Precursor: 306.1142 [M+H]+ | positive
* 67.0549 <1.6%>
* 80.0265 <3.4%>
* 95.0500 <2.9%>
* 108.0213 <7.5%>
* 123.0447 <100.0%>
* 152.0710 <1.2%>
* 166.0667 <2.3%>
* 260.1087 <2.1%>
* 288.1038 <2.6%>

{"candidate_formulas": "C16H16FNO4 (+1.9 ppm), C19H15NO3 (+5.7 ppm), C17H17F2NS (+6.4 ppm), C9H21F2N3O2S2 (+8.5 ppm); 44 CHNOPSFCl formulas within 10 ppm", "formula": "C16H16FNO4", "smiles": "CCc1occc1C(=O)NCC(C(=O)O)c1ccc(F)cc1", "instrument": "Bruker timsTOF Pro 2", "collision_energy": "20/40/60 eV combined", "ccs": "168.3"}
